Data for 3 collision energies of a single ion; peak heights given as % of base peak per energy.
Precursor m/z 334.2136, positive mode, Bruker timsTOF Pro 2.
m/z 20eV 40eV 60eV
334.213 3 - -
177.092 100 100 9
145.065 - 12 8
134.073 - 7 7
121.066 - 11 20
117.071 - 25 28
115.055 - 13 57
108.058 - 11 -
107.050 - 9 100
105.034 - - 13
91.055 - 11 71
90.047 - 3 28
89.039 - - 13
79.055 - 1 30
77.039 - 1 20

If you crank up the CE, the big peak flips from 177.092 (C11H13O2+) to 107.050 (C7H7O+).
PRECURSOR_TYPE:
[M+H]+
Fragment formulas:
177.092 C11H13O2+, 145.065 C10H9O+, 121.066 C8H9O+, 117.071 C9H9+, 115.055 C9H7+, 108.058 C5H6N3+, 107.050 C7H7O+, 105.034 C7H5O+
Which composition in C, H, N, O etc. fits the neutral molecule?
C18H27N3O3
Output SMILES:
COc1ccc(CN2CCN(C(=O)N(C)C)CC2)cc1OC1CC1
